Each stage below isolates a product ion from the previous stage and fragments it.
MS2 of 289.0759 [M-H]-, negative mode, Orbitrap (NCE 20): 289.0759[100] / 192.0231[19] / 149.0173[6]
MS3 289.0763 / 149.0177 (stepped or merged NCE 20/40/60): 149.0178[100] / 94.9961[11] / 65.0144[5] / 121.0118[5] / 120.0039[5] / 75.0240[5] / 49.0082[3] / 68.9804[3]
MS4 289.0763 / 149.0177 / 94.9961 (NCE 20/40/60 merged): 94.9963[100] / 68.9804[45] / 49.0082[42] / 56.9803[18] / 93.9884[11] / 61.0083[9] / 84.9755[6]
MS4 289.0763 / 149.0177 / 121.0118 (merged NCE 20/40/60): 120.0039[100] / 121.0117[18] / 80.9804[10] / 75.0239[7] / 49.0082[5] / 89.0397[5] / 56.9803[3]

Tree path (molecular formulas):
C13H13N4O2S-, minus C6H8N2O2 gives C7H5N2S-, minus C2H2N2 gives C5H3S-
C13H13N4O2S-, minus C6H8N2O2 gives C7H5N2S-, minus N2 gives C7H5S-
Q: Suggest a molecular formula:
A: C13H14N4O2S
Q: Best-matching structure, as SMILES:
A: NC(=O)C1CCN(C(=O)c2cc(-c3cccs3)[nH]n2)C1
